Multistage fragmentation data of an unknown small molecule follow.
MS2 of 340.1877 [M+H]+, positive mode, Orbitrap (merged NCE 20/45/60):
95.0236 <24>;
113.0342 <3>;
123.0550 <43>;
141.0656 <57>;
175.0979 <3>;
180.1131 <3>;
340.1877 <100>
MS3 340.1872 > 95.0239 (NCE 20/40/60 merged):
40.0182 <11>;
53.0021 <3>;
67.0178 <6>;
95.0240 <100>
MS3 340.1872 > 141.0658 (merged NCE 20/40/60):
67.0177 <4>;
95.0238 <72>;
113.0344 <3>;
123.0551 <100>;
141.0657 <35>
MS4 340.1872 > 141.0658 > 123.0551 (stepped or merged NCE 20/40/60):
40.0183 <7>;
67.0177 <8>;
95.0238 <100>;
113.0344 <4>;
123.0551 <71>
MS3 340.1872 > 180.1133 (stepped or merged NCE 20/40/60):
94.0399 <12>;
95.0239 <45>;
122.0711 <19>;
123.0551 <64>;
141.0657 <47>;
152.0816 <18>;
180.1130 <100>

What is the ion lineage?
C17H22N7O+ -(C13H19N5)-> C4H3N2O+
C17H22N7O+ -(C8H8N4)-> C9H14N3O+
FORMULA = C17H21N7O
SMILES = n1nc2ccccn2c1N1CCCN(C(=O)c2ccn(CC)n2)CC1
